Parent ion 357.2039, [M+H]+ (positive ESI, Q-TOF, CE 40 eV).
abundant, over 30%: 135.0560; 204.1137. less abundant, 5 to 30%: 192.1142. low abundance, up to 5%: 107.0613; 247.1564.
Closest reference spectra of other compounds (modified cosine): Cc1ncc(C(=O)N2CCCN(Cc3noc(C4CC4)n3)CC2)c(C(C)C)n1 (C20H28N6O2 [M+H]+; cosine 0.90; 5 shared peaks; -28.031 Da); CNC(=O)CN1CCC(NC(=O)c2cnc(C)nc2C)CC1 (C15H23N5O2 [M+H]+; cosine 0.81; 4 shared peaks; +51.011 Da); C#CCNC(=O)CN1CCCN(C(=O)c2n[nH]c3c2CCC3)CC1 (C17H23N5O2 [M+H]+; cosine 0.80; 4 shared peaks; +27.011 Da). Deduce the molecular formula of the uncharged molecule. C18H24N6O2. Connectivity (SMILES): Cc1ncc(C(=O)N2CCCN(Cc3noc(C4CC4)n3)CC2)c(C)n1.
